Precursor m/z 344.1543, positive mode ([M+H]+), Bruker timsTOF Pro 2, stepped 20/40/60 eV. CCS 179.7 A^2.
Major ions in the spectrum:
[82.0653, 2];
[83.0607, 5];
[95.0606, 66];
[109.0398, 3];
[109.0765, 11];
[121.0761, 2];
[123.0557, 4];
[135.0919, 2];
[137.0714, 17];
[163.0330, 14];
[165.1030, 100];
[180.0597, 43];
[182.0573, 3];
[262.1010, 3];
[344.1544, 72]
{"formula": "C17H21N5OS", "smiles": "Cc1nc(NC2CCCOC2c2cnn(C)c2)c2c(C)csc2n1"}
